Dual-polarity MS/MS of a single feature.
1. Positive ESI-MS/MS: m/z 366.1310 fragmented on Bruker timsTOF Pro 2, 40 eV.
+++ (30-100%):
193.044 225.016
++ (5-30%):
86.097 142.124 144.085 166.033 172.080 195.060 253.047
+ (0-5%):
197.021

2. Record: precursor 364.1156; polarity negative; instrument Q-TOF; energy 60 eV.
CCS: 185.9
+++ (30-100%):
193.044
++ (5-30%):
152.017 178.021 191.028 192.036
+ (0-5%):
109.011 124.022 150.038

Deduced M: 365.1237 from 366.1310 as [M+H]+; 365.1229 from 364.1156 as [M-H]-.
Which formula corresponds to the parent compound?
C17H23N3O2S2
Can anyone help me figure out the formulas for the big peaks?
from the [M-H]- precursor, 193.044 C9H9N2OS-, 192.036 C9H8N2OS-, 191.028 C9H7N2OS-, 178.021 C8H6N2OS-, 150.038 C8H8NS-
Any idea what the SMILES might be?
Cc1sc2nc(CSC(C)C(=O)N3CCCCC3)[nH]c(=O)c2c1C
